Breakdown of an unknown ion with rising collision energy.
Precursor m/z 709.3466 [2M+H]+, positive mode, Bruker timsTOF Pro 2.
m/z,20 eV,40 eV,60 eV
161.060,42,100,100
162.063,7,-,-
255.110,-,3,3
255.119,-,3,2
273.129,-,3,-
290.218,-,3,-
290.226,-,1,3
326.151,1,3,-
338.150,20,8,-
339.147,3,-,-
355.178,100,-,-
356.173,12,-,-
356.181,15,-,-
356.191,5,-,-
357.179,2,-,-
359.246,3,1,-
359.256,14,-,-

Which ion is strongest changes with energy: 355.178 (C19H23N4O3+) at the low end, 161.060 (C10H9O2+) at the high end.
For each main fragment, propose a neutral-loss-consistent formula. 355.178 C19H23N4O3+, 338.150 C19H20N3O3+, 161.060 C10H9O2+
From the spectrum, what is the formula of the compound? C19H22N4O3
Give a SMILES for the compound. COc1ccc2oc(CNC3CCC(=O)NC3c3cnn(C)c3)cc2c1
